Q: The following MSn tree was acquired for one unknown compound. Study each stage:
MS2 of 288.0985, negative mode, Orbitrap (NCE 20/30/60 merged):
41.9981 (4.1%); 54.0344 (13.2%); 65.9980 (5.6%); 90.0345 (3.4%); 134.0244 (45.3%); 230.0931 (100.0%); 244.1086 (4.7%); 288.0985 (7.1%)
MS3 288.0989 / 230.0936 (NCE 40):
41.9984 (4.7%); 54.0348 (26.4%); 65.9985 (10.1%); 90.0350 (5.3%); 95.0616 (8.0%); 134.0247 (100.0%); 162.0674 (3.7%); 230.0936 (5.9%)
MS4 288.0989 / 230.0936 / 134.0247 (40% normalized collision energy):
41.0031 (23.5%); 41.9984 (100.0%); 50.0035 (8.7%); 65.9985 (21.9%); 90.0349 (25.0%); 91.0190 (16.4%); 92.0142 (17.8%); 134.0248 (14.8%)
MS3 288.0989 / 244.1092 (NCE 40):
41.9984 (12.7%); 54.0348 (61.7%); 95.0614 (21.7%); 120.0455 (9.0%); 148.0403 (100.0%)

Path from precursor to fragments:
C14H14N3O4-, minus C2H2O2 gives C12H12N3O2-, minus C5H8N2 gives C7H4NO2-
C14H14N3O4-, minus CO2 gives C13H14N3O2-
adduct: [M-H]-
formula: C14H15N3O4
smiles: n1(C)nc(C)cc1C(=O)Nc1cccc(OCC(=O)O)c1
